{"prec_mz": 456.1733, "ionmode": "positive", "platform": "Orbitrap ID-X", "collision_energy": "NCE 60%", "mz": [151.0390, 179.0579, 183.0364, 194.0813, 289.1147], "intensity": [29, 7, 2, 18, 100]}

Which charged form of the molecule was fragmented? [M]+. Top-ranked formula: C28H27NO3P+. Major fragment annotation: 289.1147 C20H18P+; 194.0813 C10H12NO3+; 151.0390 C8H7O3+. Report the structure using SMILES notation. COc1cc(C(=O)NCC[P+](c2ccccc2)(c2ccccc2)c2ccccc2)ccc1O.
